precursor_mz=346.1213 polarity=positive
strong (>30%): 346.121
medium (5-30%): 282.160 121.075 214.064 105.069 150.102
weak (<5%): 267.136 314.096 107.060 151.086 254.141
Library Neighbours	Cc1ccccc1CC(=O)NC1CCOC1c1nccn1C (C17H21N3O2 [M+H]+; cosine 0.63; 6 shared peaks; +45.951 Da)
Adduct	[M+H]+
Neutral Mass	345.1147
Formula	C17H19N3O3S
Groups	amide; aniline nitrogen; sulfonamide; benzene ring
Smiles	CC(C(=O)Nc1ccc2c(c1)N(C)S(=O)(=O)N2C)c1ccccc1
Instrument	Orbitrap ID-X
Collision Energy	NCE 20%
